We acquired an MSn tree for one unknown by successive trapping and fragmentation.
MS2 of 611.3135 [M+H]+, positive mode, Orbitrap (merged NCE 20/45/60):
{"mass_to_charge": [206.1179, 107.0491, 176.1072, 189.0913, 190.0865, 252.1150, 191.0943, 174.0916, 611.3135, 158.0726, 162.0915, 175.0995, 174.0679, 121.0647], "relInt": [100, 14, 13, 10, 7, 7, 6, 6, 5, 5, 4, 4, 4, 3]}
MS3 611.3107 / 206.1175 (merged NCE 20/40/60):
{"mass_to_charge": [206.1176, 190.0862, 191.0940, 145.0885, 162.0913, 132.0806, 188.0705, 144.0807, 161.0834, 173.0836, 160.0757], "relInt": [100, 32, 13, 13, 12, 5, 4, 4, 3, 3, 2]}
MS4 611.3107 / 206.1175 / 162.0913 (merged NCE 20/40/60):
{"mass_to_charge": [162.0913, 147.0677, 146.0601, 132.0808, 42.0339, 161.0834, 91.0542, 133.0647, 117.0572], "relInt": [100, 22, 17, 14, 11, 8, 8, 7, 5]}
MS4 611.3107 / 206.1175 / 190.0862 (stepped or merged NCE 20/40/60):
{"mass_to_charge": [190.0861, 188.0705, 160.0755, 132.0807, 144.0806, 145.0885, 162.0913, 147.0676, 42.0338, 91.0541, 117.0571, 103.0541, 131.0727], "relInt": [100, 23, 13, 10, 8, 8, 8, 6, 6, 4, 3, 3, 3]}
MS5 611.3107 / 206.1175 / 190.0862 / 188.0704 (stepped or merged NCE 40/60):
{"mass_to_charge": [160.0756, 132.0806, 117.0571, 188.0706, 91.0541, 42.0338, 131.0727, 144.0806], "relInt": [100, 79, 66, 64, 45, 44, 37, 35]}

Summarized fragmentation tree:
C37H43N2O6+, minus C25H27NO4 gives C12H16NO2+, minus C2H4O gives C10H12NO+
C37H43N2O6+, minus C25H27NO4 gives C12H16NO2+, minus CH4 gives C11H12NO2+, minus H2 gives C11H10NO2+
{"formula": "C37H42N2O6", "smiles": "c1(CC2c3cc(OC)c(OC)cc3CCN2C)ccc(O)c(Oc2cc3c(cc2OC)CCN(C)C3Cc2ccc(O)cc2)c1", "name": "Liensinine", "main_family": "Nelumbonaceae"}
